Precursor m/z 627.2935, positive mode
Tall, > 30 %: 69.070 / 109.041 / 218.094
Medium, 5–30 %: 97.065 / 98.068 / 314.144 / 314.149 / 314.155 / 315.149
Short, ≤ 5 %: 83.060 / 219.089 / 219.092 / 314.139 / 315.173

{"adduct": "[2M+H]+", "neutral_mass": "313.1426", "formula": "C17H19N3O3", "fragments": "314.149 C17H20N3O3+, 218.094 C11H12N3O2+, 109.041 C5H5N2O+, 97.065 C6H9O+, 69.070 C5H9+", "smiles": "Cn1cc(C(=O)Nc2ccc(OC(=O)C3CCCC3)cc2)cn1", "name": "4-(1-methyl-1H-pyrazole-4-amido)phenyl cyclopentanecarboxylate", "instrument": "Bruker timsTOF Pro 2", "collision_energy": "60 eV", "ccs": "257.8"}
